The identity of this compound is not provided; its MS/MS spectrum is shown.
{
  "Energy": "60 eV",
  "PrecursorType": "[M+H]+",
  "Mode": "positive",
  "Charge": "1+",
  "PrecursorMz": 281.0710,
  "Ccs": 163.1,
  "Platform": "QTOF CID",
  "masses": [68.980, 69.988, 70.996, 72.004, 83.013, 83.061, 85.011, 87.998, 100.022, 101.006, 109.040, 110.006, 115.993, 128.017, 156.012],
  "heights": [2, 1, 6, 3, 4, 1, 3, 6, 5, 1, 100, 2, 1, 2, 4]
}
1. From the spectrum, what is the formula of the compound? C11H12N4O3S
2. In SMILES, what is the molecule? n1c(CNC(=O)c2cc(C)[nH]n2)sc(C(=O)O)c1C
